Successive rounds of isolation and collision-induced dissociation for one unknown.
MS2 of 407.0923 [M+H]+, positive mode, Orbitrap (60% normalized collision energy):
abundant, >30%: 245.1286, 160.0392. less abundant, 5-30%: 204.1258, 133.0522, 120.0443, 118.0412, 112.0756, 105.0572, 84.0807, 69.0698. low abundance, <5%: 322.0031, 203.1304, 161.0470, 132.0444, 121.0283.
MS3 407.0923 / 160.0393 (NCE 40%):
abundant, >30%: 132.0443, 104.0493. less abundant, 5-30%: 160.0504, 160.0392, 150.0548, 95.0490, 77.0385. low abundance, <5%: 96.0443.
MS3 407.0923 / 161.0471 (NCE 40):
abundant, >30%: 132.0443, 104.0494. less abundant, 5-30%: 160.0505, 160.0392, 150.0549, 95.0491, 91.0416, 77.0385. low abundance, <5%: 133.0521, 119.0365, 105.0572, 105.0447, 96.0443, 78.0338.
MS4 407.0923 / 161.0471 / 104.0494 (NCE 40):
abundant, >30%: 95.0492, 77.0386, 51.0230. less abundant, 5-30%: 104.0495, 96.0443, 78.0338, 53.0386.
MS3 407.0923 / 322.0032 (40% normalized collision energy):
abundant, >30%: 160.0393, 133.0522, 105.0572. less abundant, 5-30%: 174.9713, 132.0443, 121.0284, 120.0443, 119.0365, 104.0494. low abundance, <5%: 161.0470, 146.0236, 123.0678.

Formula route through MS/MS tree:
C20H21Cl2N2O3+, minus C11H15Cl2NO gives C9H6NO2+
C20H21Cl2N2O3+, minus C5H11N gives C15H10Cl2NO3+
formula	C20H20Cl2N2O3
smiles	O=C(COc1ccc(Cl)cc1Cl)Nc1ccc(C(=O)N2CCCCC2)cc1
